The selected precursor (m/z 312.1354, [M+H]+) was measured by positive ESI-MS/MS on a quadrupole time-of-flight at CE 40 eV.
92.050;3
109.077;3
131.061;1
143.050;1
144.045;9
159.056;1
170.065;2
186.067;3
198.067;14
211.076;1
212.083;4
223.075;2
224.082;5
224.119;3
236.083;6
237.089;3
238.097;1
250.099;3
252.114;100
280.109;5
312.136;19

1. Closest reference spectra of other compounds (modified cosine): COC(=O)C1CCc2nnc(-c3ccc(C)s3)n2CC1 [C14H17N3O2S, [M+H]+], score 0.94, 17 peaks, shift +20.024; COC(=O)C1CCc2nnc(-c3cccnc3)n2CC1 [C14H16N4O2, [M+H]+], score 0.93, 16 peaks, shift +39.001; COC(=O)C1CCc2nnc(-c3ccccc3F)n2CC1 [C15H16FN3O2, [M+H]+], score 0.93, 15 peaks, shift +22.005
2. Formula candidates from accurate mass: C16H22ClNO3 (-2.2 ppm), C17H17N3O3 (+3.6 ppm), C14H18F5NO (-8.8 ppm); 34 CHNOPSFCl formulas within 10 ppm
3. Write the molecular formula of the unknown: C17H17N3O3
4. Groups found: ester; methoxy; benzene ring; furan
5. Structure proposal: COC(=O)C1CCc2nnc(-c3cc4ccccc4o3)n2CC1
